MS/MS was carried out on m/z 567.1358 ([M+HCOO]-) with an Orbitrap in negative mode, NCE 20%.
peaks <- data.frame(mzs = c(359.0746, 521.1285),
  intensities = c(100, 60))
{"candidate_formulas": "C19H30Cl2F6O5 (+0.3 ppm), C24H26O13 (+0.5 ppm), C18H19F5N8O5 (-4.3 ppm); 286 CHNOPSFCl formulas within 5 ppm", "formula": "C24H26O13", "fragments": "521.1285 C24H25O13-", "rdbe": "12", "class": "Phenylpropanoids and polyketides > Isoflavonoids > Isoflavonoid O-glycosides", "smiles": "O(c1cc2occ(-c3cc(O)c(OC)cc3OC)c(=O)c2c(O)c1OC)C1OC(CO)C(O)C(O)C1O"}
